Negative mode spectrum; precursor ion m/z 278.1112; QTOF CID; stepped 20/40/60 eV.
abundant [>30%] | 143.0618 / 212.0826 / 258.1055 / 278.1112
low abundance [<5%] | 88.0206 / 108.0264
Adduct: [M-H]-
Formula: C14H15F2N3O
Smiles: CC(F)(F)C(=O)NCCNc1ccc2ccccc2n1
